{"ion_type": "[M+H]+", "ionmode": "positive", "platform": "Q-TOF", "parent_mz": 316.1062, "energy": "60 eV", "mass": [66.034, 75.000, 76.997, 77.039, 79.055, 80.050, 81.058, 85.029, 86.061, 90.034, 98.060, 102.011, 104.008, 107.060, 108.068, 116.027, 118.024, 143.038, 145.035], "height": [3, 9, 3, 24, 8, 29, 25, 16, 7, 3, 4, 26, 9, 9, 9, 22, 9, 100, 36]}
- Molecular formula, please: C13H18ClN3O4
- Structure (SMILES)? Cc1nn(CC(=O)N2CCOC(CC(=O)O)C2)c(C)c1Cl
